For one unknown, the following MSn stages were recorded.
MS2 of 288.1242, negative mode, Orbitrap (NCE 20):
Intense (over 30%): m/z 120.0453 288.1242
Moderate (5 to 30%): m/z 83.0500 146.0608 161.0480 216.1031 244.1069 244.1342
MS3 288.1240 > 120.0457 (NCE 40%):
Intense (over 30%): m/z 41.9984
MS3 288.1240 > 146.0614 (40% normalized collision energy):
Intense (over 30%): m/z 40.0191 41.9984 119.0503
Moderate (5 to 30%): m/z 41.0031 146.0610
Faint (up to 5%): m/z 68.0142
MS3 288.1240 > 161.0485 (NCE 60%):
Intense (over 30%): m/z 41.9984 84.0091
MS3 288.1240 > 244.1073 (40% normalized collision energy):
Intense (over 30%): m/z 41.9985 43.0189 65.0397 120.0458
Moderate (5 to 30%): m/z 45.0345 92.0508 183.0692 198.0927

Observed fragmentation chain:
C16H18NO4- -(C9H12O3)-> C7H6NO-
C16H18NO4- -(C7H10O3)-> C9H8NO-
C16H18NO4- -(C7H11O2)-> C9H7NO2-
- Which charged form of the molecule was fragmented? [M-H]-
- Molecular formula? C16H19NO4
- Structure, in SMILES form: CCOC1CC2(C1)CC2NC(=O)c1cccc(C(=O)O)c1
